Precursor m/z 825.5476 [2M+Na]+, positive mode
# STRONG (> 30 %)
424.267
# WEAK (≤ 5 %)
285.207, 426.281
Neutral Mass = 401.2791
Formula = C22H35N5O2
Smiles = Cc1cc(CN(CC(C)C)C(=O)C2CCN(C)C(=O)C2)nc(N2CCCCC2)n1
Instrument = Bruker timsTOF Pro 2
Collision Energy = 60 eV
Ccs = 288.8
